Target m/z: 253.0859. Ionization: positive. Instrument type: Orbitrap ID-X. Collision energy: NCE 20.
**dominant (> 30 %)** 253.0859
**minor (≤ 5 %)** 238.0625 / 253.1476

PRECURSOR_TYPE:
[M+H]+
Composition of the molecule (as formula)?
C16H12O3
Give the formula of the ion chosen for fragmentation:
C16H13O3+
Which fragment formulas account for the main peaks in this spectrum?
238.0625 C15H10O3+
functional_groups:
methoxy, benzene ring
Best-matching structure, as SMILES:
COc1cccc2oc(-c3ccccc3)cc(=O)c12
So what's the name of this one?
5-Methoxyflavone
